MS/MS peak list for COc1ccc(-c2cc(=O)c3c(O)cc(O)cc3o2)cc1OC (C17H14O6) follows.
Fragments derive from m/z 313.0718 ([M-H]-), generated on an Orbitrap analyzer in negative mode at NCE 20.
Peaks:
313.070 100 C17H13O6-
298.047 18 C16H10O6-
